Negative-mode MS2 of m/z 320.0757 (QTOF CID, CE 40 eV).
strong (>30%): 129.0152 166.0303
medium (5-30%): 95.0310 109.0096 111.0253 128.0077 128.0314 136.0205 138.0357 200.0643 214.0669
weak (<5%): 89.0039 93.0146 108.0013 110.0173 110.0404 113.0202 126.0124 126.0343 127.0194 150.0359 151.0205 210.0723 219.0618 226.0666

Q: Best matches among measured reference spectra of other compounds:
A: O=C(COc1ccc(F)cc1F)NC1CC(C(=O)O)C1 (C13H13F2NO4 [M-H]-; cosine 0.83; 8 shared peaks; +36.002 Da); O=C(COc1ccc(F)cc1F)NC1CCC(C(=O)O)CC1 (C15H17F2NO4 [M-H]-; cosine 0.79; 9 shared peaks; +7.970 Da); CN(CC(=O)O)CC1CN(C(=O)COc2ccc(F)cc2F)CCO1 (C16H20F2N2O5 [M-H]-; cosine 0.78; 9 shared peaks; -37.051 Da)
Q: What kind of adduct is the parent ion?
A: [M-H]-
Q: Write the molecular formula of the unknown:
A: C16H13F2NO4
Q: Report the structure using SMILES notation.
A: O=C(COc1ccc(F)cc1F)NCc1cccc(C(=O)O)c1
